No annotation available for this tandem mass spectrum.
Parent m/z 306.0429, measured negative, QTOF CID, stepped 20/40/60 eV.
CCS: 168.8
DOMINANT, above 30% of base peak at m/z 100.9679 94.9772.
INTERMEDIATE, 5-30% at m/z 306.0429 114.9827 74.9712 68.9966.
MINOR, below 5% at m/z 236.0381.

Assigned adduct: [M-H]-. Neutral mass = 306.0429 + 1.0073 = 307.0502 Da.
For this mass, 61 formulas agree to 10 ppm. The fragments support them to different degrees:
C9H13F4NO4S +0.1 ppm, 100%
C12H12F3NO3S +3.8 ppm, 100%
C10H9F4N5S -4.2 ppm, 99%
C10H14F5NS2 +4.5 ppm, 100%
C7H13ClF3N5OS +6.6 ppm, 100%
Explained-intensity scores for C12H12F3NO3S and C10H14F5NS2 are indistinguishable; the molecular formula is C12H12F3NO3S (+3.8 ppm, RDBE 6).
Can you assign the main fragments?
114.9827 C2H2F3S-, loss of C10H9NO3
100.9679 CF3S-, loss of C11H11NO3
94.9772 C2HF2S-, loss of C10H10FNO3
74.9712 C2FS-, loss of C10H11F2NO3
68.9966 CF3-, loss of C11H11NO3S
Structural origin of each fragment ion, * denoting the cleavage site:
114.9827 *CSC(F)(F)F
100.9679 *SC(F)(F)F
68.9966 *C(F)(F)F
So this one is N-[(2,3-dihydro-1,4-benzodioxin-6-yl)methyl]-2-[(trifluoromethyl)sulfanyl]acetamide, C12H12F3NO3S, with SMILES O=C(CSC(F)(F)F)NCc1ccc2c(c1)OCCO2.
